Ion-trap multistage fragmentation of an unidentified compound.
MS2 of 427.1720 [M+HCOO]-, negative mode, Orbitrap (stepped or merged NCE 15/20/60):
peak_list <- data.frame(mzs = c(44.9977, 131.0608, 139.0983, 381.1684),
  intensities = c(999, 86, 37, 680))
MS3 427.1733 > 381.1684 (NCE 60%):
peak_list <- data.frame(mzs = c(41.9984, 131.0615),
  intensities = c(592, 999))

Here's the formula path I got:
C20H23N6O5- -(CH2O2)-> C19H21N6O3-
1. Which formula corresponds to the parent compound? C19H22N6O3
2. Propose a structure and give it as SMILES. Cn1c(N2CCC(NC(=O)Cc3cn4ccccc4n3)C2)cc(=O)n(C)c1=O
